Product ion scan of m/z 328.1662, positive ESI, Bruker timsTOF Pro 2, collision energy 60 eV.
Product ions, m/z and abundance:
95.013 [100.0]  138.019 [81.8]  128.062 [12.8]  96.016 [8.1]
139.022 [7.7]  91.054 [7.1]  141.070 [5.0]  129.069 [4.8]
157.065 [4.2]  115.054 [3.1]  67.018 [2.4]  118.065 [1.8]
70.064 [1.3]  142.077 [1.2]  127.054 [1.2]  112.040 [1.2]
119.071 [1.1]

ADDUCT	[M+H]+
FORMULA	C18H21N3O3
SMILES	NC(=O)c1ccc(C(=O)NCc2ccc(CN3CCCC3)cc2)o1
